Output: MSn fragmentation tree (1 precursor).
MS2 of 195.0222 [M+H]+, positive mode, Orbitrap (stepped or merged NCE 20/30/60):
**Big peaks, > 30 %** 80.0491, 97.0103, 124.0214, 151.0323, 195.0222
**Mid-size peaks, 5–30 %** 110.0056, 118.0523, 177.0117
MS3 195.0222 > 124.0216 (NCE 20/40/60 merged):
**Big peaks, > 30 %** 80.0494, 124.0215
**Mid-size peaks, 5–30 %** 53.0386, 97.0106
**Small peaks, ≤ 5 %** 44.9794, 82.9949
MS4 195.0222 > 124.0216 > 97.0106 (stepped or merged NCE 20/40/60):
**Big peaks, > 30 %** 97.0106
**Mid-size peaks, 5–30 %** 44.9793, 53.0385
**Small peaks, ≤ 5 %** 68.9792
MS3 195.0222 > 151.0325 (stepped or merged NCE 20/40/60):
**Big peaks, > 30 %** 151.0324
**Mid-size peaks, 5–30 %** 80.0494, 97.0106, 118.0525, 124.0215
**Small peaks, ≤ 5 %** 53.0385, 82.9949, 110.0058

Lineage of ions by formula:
C8H7N2O2S+ -(CO2)-> C7H7N2S+
Question: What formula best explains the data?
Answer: C8H6N2O2S
Question: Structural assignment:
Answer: O=C(O)c1ccc(-c2ccn[nH]2)s1
